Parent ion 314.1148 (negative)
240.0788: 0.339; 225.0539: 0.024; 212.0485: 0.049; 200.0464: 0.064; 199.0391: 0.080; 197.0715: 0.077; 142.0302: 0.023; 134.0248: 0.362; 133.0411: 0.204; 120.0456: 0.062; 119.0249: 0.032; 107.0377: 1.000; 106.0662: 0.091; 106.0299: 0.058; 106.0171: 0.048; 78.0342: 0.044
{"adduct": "[M-H]-", "formula": "C16H17N3O4", "fragments": "240.0788 C13H10N3O2-; 134.0248 C7H4NO2-; 133.0411 C7H5N2O-; 107.0377 C6H5NO-; 106.0662 C7H8N-", "rdbe": "10", "smiles": "CN(C(=O)c1cnn(C2CC2)c1)c1ccc(OCC(=O)O)cc1", "instrument": "Bruker timsTOF Pro 2", "collision_energy": "60 eV", "ccs": "172.6"}
